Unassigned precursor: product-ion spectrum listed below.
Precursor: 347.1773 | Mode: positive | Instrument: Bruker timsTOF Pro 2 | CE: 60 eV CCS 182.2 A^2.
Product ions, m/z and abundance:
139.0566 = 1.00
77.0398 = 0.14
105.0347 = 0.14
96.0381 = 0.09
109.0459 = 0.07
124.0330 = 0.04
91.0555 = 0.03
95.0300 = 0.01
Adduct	[M+H]+
Neutral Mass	346.1693
Precursor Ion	C19H24FN2O3+
Fragments	139.0566 C8H8FO+; 109.0459 C7H6F+; 96.0381 C6H5F+
Diagnostic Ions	109.0459 = fluorobenzyl
Formula	C19H23FN2O3
Rdbe	9
Groups	amide; methoxy; tertiary amine; benzene ring; piperidine; furan; aryl fluoride
Smiles	COc1ccc(CN2CCC(NC(=O)c3occc3C)CC2)cc1F
Name	N-{1-[(3-fluoro-4-methoxyphenyl)methyl]piperidin-4-yl}-3-methylfuran-2-carboxamide
